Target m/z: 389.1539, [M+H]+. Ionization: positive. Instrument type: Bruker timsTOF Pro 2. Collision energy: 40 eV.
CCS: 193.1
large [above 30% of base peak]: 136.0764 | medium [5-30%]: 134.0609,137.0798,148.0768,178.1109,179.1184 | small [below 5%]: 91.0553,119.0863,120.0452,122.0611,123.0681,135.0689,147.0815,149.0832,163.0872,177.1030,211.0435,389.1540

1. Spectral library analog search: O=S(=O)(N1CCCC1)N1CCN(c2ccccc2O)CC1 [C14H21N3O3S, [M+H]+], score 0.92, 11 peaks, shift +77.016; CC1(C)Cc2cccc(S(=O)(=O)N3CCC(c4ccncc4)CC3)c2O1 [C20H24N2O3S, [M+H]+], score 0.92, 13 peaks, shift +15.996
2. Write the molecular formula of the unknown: C20H24N2O4S
3. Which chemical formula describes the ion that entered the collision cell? C20H25N2O4S+
4. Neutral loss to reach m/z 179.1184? C10H10O3S
5. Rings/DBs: 10
6. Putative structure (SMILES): CC1(C)Cc2cccc(S(=O)(=O)N3CCN(c4ccccc4O)CC3)c2O1
